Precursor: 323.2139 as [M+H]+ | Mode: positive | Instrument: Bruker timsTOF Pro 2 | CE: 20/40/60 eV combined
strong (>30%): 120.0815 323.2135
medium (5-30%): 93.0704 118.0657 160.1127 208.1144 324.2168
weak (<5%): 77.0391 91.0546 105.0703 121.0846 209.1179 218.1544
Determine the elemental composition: C18H27FN2O2. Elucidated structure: CC1CN(Cc2ccccc2CNC(=O)C(C)(C)F)CC(C)O1.
